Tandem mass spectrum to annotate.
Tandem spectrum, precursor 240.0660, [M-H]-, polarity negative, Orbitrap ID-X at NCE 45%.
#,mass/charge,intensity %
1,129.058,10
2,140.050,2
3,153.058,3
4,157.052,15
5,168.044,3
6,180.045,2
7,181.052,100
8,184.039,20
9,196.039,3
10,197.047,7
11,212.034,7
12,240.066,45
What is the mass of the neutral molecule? 241.0739
Which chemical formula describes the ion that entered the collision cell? C14H10NO3-
What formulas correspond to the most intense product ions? 197.047 C12H7NO2-; 181.052 C12H7NO-; 153.058 C11H7N-
The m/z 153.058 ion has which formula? C11H7N-
Name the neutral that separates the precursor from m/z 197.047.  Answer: C2H3O
Formula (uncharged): C14H11NO3
RDB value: 10
Which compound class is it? Indoles and derivatives
Predicted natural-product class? Alkaloids > Tryptophan alkaloids > Carbazole alkaloids
Which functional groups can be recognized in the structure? ester; phenol; methoxy; benzene ring; indole
Which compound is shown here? Clausine E
Compound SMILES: COC(=O)c1cc(O)c2[nH]c3ccccc3c2c1
The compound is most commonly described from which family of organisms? Rutaceae
